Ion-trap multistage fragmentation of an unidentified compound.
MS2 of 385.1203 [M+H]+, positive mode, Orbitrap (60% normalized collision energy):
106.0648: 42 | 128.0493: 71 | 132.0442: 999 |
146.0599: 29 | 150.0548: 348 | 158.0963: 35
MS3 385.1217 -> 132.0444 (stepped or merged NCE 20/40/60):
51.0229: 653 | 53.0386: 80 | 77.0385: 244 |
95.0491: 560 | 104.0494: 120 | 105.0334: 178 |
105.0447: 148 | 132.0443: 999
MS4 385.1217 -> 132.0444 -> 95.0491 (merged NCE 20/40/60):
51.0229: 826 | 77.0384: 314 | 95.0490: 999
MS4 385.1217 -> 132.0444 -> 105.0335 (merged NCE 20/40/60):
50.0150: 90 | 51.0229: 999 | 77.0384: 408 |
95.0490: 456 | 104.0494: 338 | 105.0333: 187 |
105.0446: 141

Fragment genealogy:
C20H21N2O4S+ -(C12H15NO3S)-> C8H6NO+ -(CHN)-> C7H5O+
Molecular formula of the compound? C20H20N2O4S. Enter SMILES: CCCCN(c1ccccc1C(=O)O)S(=O)(=O)c1cccc2cccnc12. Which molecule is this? 2-[butyl(quinolin-8-ylsulfonyl)amino]benzoic acid.
